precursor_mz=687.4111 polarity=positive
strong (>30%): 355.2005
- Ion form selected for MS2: [2M+Na]+
- Neutral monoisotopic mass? 332.2100
- Neutral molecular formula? C19H28N2O3
- Formula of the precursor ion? C38H56N4NaO6+
- Instrument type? Bruker timsTOF Pro 2
- CE: 20 eV
- CCS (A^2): 270.8
